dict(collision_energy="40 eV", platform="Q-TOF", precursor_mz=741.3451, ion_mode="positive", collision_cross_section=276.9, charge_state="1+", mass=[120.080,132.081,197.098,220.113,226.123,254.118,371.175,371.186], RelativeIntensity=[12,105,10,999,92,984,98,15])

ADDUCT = [2M+H]+
FORMULA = C24H22N2O2
PRECURSOR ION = C48H45N4O4+
FRAGMENTS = 371.175 C24H23N2O2+; 254.118 C16H16NO2+; 226.123 C15H16NO+; 220.113 C16H14N+; 132.081 C9H10N+
RDBE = 15
SMILES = O=C(COc1ccccc1)NCC(c1ccccc1)c1c[nH]c2ccccc12
